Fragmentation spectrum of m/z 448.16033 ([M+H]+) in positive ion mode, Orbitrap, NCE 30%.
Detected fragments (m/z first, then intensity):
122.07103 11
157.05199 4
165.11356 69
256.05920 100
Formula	C24H22FN5OS
Precursor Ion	C24H23FN5OS+
Fragments	256.05920 C15H11FNS+, 165.11356 C8H13N4+, 122.07103 C6H8N3+
Name	2-{2-[(3-FLUOROPHENYL)SULFANYL]-1H-INDOL-3-YL}-1-[4-(PYRIMIDIN-2-YL)PIPERAZIN-1-YL]ETHAN-1-ONE
Smiles	c1ccnc(N2CCN(C(=O)Cc3c(Sc4cccc(F)c4)[nH]c4ccccc34)CC2)n1
